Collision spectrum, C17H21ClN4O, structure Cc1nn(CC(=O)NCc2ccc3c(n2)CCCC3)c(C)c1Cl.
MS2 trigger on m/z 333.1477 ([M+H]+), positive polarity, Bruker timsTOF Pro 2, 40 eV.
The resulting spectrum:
{203.1189, 19%};
{175.1238, 3%};
{171.0330, 22%};
{163.1240, 15%};
{161.1084, 25%};
{146.0974, 100%};
{144.0817, 4%};
{143.0383, 58%};
{131.0739, 4%};
{129.0705, 2%};
{116.0269, 3%};
{105.0706, 4%}
Ion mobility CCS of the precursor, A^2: 183.4
